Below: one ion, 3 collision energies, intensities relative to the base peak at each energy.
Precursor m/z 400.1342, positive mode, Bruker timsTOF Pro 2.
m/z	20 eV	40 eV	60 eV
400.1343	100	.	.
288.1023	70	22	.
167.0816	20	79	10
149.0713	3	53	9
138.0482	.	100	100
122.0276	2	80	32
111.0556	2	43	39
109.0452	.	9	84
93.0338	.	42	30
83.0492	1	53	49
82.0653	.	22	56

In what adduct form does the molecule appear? [M+H]+
Q: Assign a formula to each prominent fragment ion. 167.0816 C8H11N2O2+, 149.0713 C8H9N2O+, 122.0276 C3H8NO2S+, 111.0556 C5H7N2O+, 109.0452 C7H6F+, 93.0338 C6H5O+, 83.0492 C5H7O+
Deduce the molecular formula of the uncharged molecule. C17H22FN3O5S
What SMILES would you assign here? Cc1noc(C2CCC(CN(CCOc3ccc(F)cc3)S(C)(=O)=O)O2)n1
